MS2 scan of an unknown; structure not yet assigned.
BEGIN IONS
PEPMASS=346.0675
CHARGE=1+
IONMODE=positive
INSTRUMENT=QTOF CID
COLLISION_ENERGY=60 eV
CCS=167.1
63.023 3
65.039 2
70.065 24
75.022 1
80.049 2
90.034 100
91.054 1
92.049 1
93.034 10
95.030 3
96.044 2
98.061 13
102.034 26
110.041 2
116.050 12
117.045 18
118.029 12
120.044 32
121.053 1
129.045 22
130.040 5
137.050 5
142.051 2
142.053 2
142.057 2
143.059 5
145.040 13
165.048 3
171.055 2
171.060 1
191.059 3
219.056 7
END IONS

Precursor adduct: [M+H]+. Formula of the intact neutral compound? C13H13F2N3O4S. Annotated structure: CN1CCC(c2nc(-c3ccccc3OC(F)F)no2)S1(=O)=O.
